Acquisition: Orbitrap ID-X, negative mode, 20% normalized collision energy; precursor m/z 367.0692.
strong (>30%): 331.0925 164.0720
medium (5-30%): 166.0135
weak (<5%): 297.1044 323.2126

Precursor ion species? [M+Cl]-. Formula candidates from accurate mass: C17H17FN2O2S (+1.0 ppm), C25H13F (-1.0 ppm), C10H21ClN2O8 (+3.5 ppm), C16H22ClFO2S (-4.5 ppm); 38 CHNOPSFCl formulas within 5 ppm. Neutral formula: C17H17FN2O2S. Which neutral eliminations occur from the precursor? ClH (hydrogen chloride) to 331.0925. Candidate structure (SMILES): CCOC(=O)c1ccc(NC(=S)NCc2ccc(F)cc2)cc1.
